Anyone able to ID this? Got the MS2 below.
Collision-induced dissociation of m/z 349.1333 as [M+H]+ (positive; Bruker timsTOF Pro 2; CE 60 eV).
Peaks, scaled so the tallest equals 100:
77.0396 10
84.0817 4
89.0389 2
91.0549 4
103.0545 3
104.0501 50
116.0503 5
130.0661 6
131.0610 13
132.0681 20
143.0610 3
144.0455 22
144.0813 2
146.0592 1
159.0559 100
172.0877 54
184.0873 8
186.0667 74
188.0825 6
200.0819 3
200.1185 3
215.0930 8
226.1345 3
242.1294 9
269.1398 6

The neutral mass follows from [M+H]+ as 349.1333 - 1.0073 = 348.1260 Da.
Formula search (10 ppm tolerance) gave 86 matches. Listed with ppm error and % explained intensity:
C16H17F5N2O -0.2 ppm, 100%
C14H14F2N8O +0.5 ppm, 100%
C16H20N4O3S +1.2 ppm, 100%
C16H18ClFN6 -1.5 ppm, 99%
C14H22FN2O5P +2.8 ppm, 100%
On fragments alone C16H20N4O3S and C16H17F5N2O are a draw. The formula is C16H20N4O3S (+1.2 ppm, RDBE 9).
Taking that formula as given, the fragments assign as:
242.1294 C14H16N3O+, loss of C2H5NO2S
215.0930 C11H11N4O+, loss of C5H10O2S
188.0825 C10H10N3O+, loss of C6H11NO2S
186.0667 C10H8N3O+, loss of C6H13NO2S
144.0455 C9H6NO+, loss of C7H15N3O2S
104.0501 C7H6N+, loss of C9H15N3O3S
77.0396 C6H5+, loss of C10H16N4O3S; phenyl
Identified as Cc1ccc(-n2cnnc2)c(C(=O)N2CCCC(S(C)(=O)=O)C2)c1 (molecular formula C16H20N4O3S).
Stereochemistry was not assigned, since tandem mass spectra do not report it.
